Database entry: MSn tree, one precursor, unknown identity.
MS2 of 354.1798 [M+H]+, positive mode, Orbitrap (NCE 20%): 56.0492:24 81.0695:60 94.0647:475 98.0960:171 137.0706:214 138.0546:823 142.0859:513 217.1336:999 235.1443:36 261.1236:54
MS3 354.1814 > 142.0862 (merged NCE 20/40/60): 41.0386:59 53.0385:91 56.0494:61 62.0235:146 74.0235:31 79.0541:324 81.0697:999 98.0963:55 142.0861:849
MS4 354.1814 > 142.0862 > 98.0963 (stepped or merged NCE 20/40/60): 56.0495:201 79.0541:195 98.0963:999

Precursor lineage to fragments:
C20H24N3O3+ -(C13H12N2O)-> C7H12NO2+ -(CO2)-> C6H12N+
Anyone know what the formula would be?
C20H23N3O3
Annotation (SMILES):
O=C(Nc1ccccc1)NC1CCCC(OC(=O)Nc2ccccc2)C1
